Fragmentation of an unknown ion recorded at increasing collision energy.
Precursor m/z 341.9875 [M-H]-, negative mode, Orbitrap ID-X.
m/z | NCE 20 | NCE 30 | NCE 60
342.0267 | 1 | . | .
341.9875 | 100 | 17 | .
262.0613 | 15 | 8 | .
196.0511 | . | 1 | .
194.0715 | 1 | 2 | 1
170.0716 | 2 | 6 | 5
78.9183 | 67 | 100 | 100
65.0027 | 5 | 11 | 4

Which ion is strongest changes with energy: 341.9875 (C15H9BrN3O2-) at the low end, 78.9183 (Br-) at the high end.
FRAGMENTS	262.0613 C15H8N3O2-; 78.9183 Br-; 65.0027 C4HO-
FORMULA	C15H10BrN3O2
SMILES	O=C(Nc1cnc(-c2ccccc2)nc1)c1ccc(Br)o1
